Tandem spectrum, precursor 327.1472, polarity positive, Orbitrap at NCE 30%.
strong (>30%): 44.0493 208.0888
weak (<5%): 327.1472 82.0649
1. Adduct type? [M+H]+
2. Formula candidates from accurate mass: C16H23ClN2O3 (+0.6 ppm), C17H18F4N2 (-2.1 ppm), C14H27FO3S2 (+4.2 ppm), C14H28ClO4P (-4.4 ppm); 21 CHNOPSFCl formulas within 5 ppm
3. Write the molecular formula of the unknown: C16H23ClN2O3
4. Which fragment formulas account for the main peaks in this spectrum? 208.0888 C12H15ClN+, 44.0493 C2H6N+
5. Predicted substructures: methoxy; secondary amine; carbamate; benzene ring; piperidine; aryl chloride
6. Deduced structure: c1c(Cl)cccc1C(OCCNC(=O)OC)C1CCCNC1
